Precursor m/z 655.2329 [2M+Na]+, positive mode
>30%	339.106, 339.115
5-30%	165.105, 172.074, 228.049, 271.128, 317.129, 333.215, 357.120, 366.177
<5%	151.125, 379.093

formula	C17H17FN2O3
groups	carboxylic acid; amide; benzene ring; pyridine; piperidine; aryl fluoride
name	1-(7-fluoro-2-methylquinoline-3-carbonyl)piperidine-2-carboxylic acid
smiles	c1(C(=O)N2CCCCC2C(=O)O)cc2ccc(F)cc2nc1C
instrument	Bruker timsTOF Pro 2
collision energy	40 eV
ccs	252.9
